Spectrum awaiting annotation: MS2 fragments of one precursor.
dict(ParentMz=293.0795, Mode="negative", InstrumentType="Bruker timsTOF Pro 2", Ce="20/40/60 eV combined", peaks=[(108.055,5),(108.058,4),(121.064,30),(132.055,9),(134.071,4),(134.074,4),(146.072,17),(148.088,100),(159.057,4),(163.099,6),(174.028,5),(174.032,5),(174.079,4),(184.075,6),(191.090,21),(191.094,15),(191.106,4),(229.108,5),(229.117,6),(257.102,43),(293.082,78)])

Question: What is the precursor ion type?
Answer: [M-H]-
Question: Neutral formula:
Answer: C13H15ClN4O2
Question: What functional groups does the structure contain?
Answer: amide, piperidine, furan, aryl chloride
Question: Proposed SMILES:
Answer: Cc1nc(C2CCCCN2C(=O)c2ccoc2Cl)n[nH]1
